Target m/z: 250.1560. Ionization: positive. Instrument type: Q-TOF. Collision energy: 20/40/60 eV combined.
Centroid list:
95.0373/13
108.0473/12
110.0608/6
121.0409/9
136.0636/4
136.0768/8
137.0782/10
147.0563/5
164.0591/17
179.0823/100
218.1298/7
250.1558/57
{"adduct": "[M+H]+", "formula": "C13H19N3O2", "smiles": "COc1cnccc1C(C)NC(=O)N1CCCC1"}
